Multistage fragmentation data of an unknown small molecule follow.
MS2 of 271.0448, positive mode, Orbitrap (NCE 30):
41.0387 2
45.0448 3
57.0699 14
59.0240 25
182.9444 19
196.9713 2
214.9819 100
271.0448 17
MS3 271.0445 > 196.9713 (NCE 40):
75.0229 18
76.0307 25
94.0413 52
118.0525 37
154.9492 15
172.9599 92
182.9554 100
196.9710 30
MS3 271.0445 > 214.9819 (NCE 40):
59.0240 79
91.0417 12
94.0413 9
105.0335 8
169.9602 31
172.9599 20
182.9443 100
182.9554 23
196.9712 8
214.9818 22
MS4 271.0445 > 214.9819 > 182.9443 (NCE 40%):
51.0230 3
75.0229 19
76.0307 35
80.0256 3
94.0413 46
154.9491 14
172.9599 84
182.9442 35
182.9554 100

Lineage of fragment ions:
C11H16BrN2O+ -(C4H10O)-> C7H6BrN2+
C11H16BrN2O+ -(C4H8)-> C7H8BrN2O+ -(H4N2)-> C7H4BrO+
So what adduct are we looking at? [M+H]+
From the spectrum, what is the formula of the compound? C11H15BrN2O
Top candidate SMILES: CCCCNNC(=O)c1ccc(Br)cc1
